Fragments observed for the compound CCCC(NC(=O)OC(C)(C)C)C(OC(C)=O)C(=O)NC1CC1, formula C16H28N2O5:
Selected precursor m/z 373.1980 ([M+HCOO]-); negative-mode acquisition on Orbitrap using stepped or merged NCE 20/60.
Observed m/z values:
high [30-100%]:
44.9976; 209.1290; 211.1081; 140.0346
mid [5-30%]:
41.9979; 194.0814; 59.0132; 58.0292
